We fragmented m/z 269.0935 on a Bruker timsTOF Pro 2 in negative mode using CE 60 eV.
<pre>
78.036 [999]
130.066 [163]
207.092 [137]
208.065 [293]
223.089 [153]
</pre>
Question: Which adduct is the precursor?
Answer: [M-H]-
Question: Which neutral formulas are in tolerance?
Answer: C7H16ClFN6O2 (+0.2 ppm), C15H14N2O3 (+1.2 ppm), C12H18ClF3O (+3.5 ppm), C15H17ClF2 (+7.7 ppm), C9H19ClN2O5 (+9.4 ppm); 28 CHNOPSFCl formulas within 10 ppm
Question: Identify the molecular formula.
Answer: C15H14N2O3
Question: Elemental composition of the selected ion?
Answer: C15H13N2O3-
Question: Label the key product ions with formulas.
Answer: 223.089 C14H11N2O-, 208.065 C13H8N2O-, 207.092 C14H11N2-, 130.066 C9H8N-, 78.036 C5H4N-
Question: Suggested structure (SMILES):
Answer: Cc1ccc(N(C)C(=O)c2cccnc2)c(C(=O)O)c1
